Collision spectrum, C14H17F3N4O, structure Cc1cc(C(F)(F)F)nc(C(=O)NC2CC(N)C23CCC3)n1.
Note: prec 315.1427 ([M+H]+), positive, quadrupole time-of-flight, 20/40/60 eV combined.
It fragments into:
315.1431:100[C14H18F3N4O+] 298.1161:10[C14H15F3N3O+] 280.1065:41[C14H13F3N3+] 206.0545:22[C7H7F3N3O+] 161.0330:30[C6H4F3N2+] 93.0703:9[C7H9+] 91.0548:11[C7H7+] 77.0390:12[C6H5+]
